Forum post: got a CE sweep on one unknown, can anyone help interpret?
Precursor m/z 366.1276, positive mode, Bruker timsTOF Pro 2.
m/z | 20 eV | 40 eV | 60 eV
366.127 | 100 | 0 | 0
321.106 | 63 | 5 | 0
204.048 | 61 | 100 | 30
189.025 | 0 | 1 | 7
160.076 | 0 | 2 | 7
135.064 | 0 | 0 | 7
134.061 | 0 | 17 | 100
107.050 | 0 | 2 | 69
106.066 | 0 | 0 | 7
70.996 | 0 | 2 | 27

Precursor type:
[M+H]+
Major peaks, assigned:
321.106 C19H17N2OS+, 204.048 C11H10NOS+, 107.050 C7H7O+
Write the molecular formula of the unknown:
C20H19N3O2S
Can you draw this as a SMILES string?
COc1ccccc1-c1nc(CN2c3ccccc3CC2C(N)=O)cs1
What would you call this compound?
(2S)-1-{[2-(2-methoxyphenyl)-1,3-thiazol-4-yl]methyl}-2,3-dihydro-1H-indole-2-carboxamide
